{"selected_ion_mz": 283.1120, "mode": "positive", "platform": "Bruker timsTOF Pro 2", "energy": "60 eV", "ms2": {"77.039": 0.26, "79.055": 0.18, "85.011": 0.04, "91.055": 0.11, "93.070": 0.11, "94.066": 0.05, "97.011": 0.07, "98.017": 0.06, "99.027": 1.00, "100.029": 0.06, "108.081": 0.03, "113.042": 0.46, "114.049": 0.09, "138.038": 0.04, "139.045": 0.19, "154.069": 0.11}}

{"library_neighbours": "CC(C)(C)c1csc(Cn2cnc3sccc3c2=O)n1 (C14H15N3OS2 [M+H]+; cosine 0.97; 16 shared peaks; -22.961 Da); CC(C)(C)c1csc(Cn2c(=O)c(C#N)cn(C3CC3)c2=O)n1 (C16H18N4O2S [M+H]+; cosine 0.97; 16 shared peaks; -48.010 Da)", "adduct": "[M+H]+", "neutral_mass": "282.1038", "formula": "C13H18N2O3S", "fragments": "154.069 C8H12NS+; 139.045 C7H9NS+; 138.038 C7H8NS+", "rdbe": "6", "smiles": "CC(C)(C)c1csc(CNC(=O)C2CC2C(=O)O)n1", "name": "2-{[(4-tert-butyl-1,3-thiazol-2-yl)methyl]carbamoyl}cyclopropane-1-carboxylic acid"}
